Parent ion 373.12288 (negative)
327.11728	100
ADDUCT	[M+HCOO]-
CANDIDATE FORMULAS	C9H22FN6O2PS (+0.1 ppm), C18H20N2O2S (+0.4 ppm), C18H17F5 (-1.1 ppm), C13H23F2O5P (-1.3 ppm), C9H21ClN6O5 (-4.6 ppm); 28 CHNOPSFCl formulas within 5 ppm
FORMULA	C18H20N2O2S
GROUPS	amide, benzene ring, piperidine, thiophene
SMILES	CC1CCN(C(=O)c2cccc(NC(=O)c3cccs3)c2)CC1
INSTRUMENT	Orbitrap ID-X
COLLISION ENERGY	NCE 20
